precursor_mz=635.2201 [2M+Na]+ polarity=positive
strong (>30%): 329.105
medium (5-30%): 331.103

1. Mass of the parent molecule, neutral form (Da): 306.1150
2. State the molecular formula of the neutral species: C14H18N4O2S
3. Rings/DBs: 8
4. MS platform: Bruker timsTOF Pro 2
5. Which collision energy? 20/40/60 eV combined
6. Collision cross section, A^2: 240.4
